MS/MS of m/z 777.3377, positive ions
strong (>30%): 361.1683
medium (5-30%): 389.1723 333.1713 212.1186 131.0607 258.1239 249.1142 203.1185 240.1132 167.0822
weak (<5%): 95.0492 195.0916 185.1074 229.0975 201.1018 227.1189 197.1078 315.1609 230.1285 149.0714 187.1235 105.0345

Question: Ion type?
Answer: [2M+H]+
Question: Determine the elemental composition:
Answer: C21H20N6O2
Question: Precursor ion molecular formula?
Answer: C42H41N12O4+
Question: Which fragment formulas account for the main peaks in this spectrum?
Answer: 389.1723 C21H21N6O2+; 203.1185 C12H15N2O+; 167.0822 C8H11N2O2+; 131.0607 C8H7N2+; 95.0492 C6H7O+
Question: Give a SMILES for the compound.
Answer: O=C(Cn1nnc(-c2ccccc2)n1)N1c2ccccc2NC(=O)C12CCCC2
Question: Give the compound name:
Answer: 1'-[2-(5-phenyl-2H-1,2,3,4-tetrazol-2-yl)acetyl]-3',4'-dihydro-1'H-spiro[cyclopentane-1,2'-quinoxalin]-3'-one
Question: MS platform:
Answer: Bruker timsTOF Pro 2
Question: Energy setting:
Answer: 40 eV
Question: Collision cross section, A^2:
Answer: 266.3
